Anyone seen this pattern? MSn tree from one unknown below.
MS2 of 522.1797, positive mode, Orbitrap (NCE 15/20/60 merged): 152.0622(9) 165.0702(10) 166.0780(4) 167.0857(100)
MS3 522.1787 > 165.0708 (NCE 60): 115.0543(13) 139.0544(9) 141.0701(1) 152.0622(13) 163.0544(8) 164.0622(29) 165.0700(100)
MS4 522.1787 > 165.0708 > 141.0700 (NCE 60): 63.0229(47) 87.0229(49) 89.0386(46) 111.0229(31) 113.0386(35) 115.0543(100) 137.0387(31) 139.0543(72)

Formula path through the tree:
C28H29ClN3O5+ -(C15H20ClN3O5)-> C13H9+ -(C2)-> C11H9+
Q: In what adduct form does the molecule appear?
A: [M+H]+
Q: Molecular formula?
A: C28H28ClN3O5
Q: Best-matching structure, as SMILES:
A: N1(C(c2ccccc2)c2ccccc2)CCN(C(=O)COCC(=O)Nc2ccc(Cl)cc2C(=O)O)CC1
